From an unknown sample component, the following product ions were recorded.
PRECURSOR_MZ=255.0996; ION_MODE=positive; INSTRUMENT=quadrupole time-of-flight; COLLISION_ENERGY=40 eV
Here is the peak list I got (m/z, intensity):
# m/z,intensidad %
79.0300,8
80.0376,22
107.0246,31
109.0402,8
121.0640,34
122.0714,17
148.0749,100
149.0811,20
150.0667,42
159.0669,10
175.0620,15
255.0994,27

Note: [M+H]+ assumed; M = 255.0996 - 1.0073 = 254.0923 Da.
Note: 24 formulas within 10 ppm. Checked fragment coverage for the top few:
C9H11FN6O2 -1.7 ppm, 100%
C12H10N6O +2.8 ppm, 100%
C10H15N4O2P -3.7 ppm, 100%
C11H14N2O5 +8.1 ppm, 100%
Candidates C12H10N6O and C11H14N2O5 share identical fragment coverage; final call C12H10N6O (+2.8 ppm, RDBE 11).
Annotated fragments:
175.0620 C8H7N4O+, loss of C4H4N2
159.0669 C8H7N4+, loss of C4H4N2O
109.0402 C5H5N2O+, loss of C7H6N4
107.0246 C5H3N2O+, loss of C7H8N4
80.0376 C4H4N2+, loss of C8H7N4O
79.0300 C4H3N2+, loss of C8H8N4O
Fragment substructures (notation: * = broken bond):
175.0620 *C(=O)Nc1ccc2nc(C)nn2c1
109.0402 *C(=O)c1cncnc1
107.0246 *C(=O)c1cncnc1
80.0376 *c1cncnc1
We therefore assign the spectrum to c12ccc(NC(=O)c3cncnc3)cn1nc(C)n2, a compound of formula C12H10N6O.
